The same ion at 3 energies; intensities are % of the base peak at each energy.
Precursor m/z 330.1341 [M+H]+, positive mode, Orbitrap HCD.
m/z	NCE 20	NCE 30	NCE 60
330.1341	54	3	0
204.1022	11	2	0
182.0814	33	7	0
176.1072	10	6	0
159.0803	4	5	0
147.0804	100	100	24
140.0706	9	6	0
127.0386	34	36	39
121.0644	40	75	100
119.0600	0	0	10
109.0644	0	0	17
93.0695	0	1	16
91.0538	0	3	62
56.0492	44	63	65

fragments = 204.1022 C12H14NO2+; 182.0814 C9H12NO3+; 127.0386 C6H7O3+; 121.0644 C8H9O+; 109.0644 C7H9O+; 93.0695 C7H9+; 91.0538 C7H7+; 56.0492 C3H6N+
formula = C18H19NO5
smiles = COc1ccccc1CC(=O)N1CC(Oc2cc(C)oc(=O)c2)C1
